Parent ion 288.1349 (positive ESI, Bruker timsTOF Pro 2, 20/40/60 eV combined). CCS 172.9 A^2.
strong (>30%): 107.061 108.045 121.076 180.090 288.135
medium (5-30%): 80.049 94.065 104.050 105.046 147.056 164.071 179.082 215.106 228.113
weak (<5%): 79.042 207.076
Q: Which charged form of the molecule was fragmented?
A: [M+H]+
Q: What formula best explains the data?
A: C15H17N3O3
Q: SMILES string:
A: COC(=O)CC(NC(=O)c1cccn1C)c1ccncc1
